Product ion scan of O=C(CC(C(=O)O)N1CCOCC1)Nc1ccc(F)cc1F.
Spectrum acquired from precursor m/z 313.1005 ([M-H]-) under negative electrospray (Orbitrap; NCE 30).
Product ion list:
162.0352:1.00
226.0312:0.90
206.0249:0.26
182.0414:0.15
184.0606:0.13 = C8H10NO4-
71.0132:0.08 = C3H3O2-
128.0311:0.05 = C6H4F2N-
136.0198:0.03
313.0996:0.03 = C14H15F2N2O4-
